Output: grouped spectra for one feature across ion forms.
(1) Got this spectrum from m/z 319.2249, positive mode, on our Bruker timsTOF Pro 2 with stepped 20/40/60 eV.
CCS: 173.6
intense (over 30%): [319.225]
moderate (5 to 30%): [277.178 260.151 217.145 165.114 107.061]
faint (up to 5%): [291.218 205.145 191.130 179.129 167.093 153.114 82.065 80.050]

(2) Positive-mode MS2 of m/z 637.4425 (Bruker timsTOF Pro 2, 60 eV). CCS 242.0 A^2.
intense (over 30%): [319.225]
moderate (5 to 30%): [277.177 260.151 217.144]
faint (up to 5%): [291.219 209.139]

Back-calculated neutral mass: 318.2176 from 319.2249 as [M+H]+; 318.2176 from 637.4425 as [2M+H]+.
formula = C16H26N6O
fragments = from the [M+H]+ precursor, 277.178 C13H21N6O+; 260.151 C13H18N5O+; 217.145 C12H17N4+; 165.114 C8H13N4+; 107.061 C6H7N2+
name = (3aR,7aS)-5-(5,6-diethyl-1,2,4-triazin-3-yl)-1-(propan-2-yl)-octahydro-1H-imidazo[4,5-c]pyridin-2-one
smiles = CCc1nnc(N2CCC3C(C2)NC(=O)N3C(C)C)nc1CC
